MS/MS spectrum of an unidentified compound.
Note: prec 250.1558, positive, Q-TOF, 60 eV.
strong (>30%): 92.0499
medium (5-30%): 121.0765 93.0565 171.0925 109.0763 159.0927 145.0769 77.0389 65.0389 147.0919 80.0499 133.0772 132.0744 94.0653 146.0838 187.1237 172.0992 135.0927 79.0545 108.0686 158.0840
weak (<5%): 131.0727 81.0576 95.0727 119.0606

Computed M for [M+H]+: 250.1558 - 1.0073 = 249.1485
How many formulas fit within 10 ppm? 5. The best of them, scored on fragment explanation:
C10H20FN3O3 -1.4 ppm, 8%
C13H19N3O2 +3.2 ppm, 92%
C11H24NO3P -3.4 ppm, 24%
C12H24ClNO2 -4.1 ppm, 12%
C13H19N3O2 is favoured by the fragmentation data (+3.2 ppm; RDBE 6).
Candidate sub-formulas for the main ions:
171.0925 C11H11N2+, loss of C2H9NO2
159.0927 C10H11N2+, loss of C3H9NO2
147.0919 C9H11N2+, loss of C4H9NO2
145.0769 C9H9N2+, loss of C4H11NO2
121.0765 C7H9N2+, loss of C6H11NO2
109.0763 C6H9N2+, loss of C7H11NO2
92.0499 C6H6N+, loss of C7H14N2O2
77.0389 C6H5+, loss of C7H15N3O2
65.0389 C5H5+, loss of C8H15N3O2
Bond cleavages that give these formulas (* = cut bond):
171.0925 *C1(*)CCCN(c2cc(C)ccn2)C1
159.0927 *CCCN(C*)c1cc(C)ccn1
109.0763 *N(*)c1cc(C)ccn1
92.0499 *c1cc(C)ccn1
Formula C13H19N3O2 - structure Cc1ccnc(N2CCCC(O)(CC(N)=O)C2)c1.
